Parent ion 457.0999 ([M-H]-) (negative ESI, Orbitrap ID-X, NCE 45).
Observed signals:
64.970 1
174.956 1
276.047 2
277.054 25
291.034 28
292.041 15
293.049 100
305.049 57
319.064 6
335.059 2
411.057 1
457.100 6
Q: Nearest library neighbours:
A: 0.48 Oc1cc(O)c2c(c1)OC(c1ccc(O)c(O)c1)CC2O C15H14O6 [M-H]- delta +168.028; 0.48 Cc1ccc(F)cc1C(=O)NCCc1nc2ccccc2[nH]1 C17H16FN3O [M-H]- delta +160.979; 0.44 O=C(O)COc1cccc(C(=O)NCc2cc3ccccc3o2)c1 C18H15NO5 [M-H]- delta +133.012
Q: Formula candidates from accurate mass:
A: C21H22N4O4S2 (-2.3 ppm), C18H23ClF4N2O3S (+3.9 ppm), C24H24ClFN2S2 (+4.0 ppm); 188 CHNOPSFCl formulas within 5 ppm
Q: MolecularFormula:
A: C21H22N4O4S2
Q: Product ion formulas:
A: 319.064 C17H11N4OS-, 305.049 C16H9N4OS-, 293.049 C15H9N4OS-, 291.034 C15H7N4OS-
Q: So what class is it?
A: Diazanaphthalenes / Benzodiazines
Q: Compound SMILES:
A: CC(C)(C)S(=O)(=O)c1cc2c(Nc3ccc4scnc4c3)ncnc2cc1OCCO
Q: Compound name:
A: RIP2 kinase inhibitor 1
